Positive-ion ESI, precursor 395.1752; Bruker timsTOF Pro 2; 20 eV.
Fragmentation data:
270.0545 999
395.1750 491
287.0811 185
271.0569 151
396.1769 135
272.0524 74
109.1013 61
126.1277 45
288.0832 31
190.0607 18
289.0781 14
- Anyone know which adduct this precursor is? [M+H]+
- Candidate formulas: C18H26N4O4S (+1.1 ppm), C18H29ClF2N2OS (+5.6 ppm), C18H27ClN6S (-6.9 ppm); 110 CHNOPSFCl formulas within 10 ppm
- Composition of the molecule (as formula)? C18H26N4O4S
- Report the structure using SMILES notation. CS(=O)(=O)N1CCc2c(ncn(CC(=O)NCCC3=CCCCC3)c2=O)C1
